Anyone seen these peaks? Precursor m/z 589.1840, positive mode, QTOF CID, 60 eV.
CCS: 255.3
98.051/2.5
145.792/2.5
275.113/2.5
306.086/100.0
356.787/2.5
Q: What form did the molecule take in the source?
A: [2M+Na]+
Q: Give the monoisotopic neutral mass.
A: 283.0975
Q: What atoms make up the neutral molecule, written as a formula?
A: C14H18ClNO3
Q: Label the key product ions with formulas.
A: 306.086 C14H18ClNNaO3+
